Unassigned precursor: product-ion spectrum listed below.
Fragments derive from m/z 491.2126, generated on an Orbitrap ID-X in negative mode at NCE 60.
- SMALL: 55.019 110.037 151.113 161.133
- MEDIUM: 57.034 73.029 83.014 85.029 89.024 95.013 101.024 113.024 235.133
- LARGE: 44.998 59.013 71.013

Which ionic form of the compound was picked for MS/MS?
[M+HCOO]-
Formula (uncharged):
C21H34O10
Elucidated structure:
CC(=O)C1CC(C(C)(C)OC2OC(CO)C(O)C(O)C2O)CCC2(CO)OC(=O)CC12
